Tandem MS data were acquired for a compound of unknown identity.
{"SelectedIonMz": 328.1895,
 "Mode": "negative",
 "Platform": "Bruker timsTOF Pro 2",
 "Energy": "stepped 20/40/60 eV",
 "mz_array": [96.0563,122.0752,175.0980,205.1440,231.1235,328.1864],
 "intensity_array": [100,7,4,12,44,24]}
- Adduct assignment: [M-H]-
- Calculate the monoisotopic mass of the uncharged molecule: 329.1964
- Composition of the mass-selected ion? C16H22N7O-
- Label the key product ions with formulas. 231.1235 C12H15N4O-, 205.1440 C11H17N4-, 175.0980 C9H11N4-, 96.0563 C4H6N3-
- What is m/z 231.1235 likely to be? C12H15N4O-
- Anyone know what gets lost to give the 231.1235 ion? C4H7N3
- Which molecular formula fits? C16H23N7O
- Rings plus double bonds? 9
- Substructures: urea; piperidine; pyrazole; pyrimidine
- SMILES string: CCc1cc(N2CCC(NC(=O)Nc3cnn(C)c3)CC2)ncn1
